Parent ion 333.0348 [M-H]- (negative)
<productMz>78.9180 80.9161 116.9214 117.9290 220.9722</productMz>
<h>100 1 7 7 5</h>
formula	C14H15BrN4O
fragments	220.9722 C9H6BrN2-; 78.9180 Br-
smiles	NC1CCN(C(=O)c2[nH]nc(-c3ccccc3)c2Br)C1
instrument	Bruker timsTOF Pro 2
collision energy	60 eV
ccs	172.0
